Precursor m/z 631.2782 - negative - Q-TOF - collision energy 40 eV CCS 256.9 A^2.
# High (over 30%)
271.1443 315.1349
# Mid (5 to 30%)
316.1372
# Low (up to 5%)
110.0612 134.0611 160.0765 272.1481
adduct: [2M-H]-
formula: C17H20N2O4
fragments: 315.1349 C17H19N2O4-, 271.1443 C16H19N2O2-
smiles: OC(=O)c1cc(C)cc(C(=O)NC(C)Cc2c(C)noc2C)c1
